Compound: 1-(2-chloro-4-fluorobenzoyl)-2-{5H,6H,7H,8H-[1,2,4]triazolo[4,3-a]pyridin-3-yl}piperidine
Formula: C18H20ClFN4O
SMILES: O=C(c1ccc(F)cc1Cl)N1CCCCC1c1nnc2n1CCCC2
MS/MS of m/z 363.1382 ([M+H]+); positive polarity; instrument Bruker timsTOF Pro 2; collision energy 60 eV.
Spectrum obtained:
|m/e|height|label|
|---|---|---|
|82.0402|3.1|C3H4N3+|
|83.0482|2.0|C5H7O+|
|108.9843|4.1|C6H2Cl+|
|124.0875|19.1|C6H10N3+|
|128.9907|23.3|C6H3ClF+|
|156.9857|100.0|C7H3ClFO+|
